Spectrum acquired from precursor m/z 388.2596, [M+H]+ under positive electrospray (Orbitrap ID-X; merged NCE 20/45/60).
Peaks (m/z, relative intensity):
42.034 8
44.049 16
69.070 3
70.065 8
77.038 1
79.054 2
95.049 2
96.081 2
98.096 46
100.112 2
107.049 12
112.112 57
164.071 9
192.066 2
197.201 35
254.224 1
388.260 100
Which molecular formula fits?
C22H33N3O3
Enter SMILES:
CC1CCN(CC2CCCN(C(=O)CNC(=O)COc3ccccc3)C2)CC1
